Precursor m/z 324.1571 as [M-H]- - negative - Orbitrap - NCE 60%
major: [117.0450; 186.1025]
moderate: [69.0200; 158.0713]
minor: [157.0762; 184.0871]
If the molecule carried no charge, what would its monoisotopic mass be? 325.1651
What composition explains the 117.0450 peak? C7H5N2-
Lost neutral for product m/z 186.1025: C5H6N4O
Which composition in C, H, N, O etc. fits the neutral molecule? C16H19N7O
Which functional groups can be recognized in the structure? amide; benzene ring; pyrrolidine; imidazole
Best-matching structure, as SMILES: O=C(CCCn1cnnn1)N1CCCC1c1nc2ccccc2[nH]1
